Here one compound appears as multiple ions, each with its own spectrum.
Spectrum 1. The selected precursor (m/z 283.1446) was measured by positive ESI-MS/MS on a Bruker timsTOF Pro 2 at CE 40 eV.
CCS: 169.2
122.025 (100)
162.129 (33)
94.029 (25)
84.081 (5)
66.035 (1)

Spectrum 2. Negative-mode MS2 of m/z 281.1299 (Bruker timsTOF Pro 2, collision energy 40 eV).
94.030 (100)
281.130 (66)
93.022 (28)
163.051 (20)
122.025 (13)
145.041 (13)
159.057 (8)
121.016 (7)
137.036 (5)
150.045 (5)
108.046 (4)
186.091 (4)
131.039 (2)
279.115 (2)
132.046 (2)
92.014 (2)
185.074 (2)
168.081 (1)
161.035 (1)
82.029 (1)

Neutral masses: 282.1373 from 283.1446 as [M+H]+, 282.1372 from 281.1299 as [M-H]-.
- Formula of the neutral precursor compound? C17H18N2O2
- Determine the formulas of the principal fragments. from the [M+H]+ precursor, 162.129 C11H16N+; 122.025 C6H4NO2+; 94.029 C5H4NO+; 84.081 C5H10N+
- SMILES: O=C(c1cccnc1O)N1CCC(c2ccccc2)CC1
